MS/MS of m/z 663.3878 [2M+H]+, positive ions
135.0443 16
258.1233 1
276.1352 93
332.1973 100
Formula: C18H25N3O3
Fragments: 332.1973 C18H26N3O3+, 276.1352 C14H18N3O3+, 135.0443 C8H7O2+
Rdbe: 8
Smiles: CC(C)(C)OC(=O)c1ccc(CNc2nnc(C(C)(C)C)o2)cc1
Instrument: Bruker timsTOF Pro 2
Collision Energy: stepped 20/40/60 eV
Ccs: 271.9
